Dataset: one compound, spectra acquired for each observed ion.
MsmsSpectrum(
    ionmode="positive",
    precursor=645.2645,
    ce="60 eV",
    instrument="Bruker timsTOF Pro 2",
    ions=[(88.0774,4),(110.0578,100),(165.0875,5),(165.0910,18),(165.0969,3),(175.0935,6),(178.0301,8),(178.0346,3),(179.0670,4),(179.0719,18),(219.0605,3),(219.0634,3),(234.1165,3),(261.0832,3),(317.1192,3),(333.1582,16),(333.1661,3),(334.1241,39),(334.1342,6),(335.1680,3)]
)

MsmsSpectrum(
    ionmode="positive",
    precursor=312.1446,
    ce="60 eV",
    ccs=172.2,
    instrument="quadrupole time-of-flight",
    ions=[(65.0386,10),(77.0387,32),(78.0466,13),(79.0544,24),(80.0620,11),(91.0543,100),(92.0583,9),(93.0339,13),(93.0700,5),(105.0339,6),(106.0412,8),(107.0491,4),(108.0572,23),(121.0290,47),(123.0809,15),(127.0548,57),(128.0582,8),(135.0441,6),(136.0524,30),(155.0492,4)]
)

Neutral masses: 311.1376 from 645.2645 as [2M+Na]+, 311.1373 from 312.1446 as [M+H]+.
{"formula": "C15H21NO6", "fragments": "from the [M+H]+ precursor, 136.0524 C8H8O2+, 123.0809 C8H11O+, 108.0572 C7H8O+, 91.0543 C7H7+, 77.0387 C6H5+", "name": "2-[1-(3,5-dimethoxy-4-methylphenyl)-N-(2-methoxyethyl)formamido]acetic acid", "smiles": "COCCN(CC(=O)O)C(=O)c1cc(OC)c(C)c(OC)c1"}
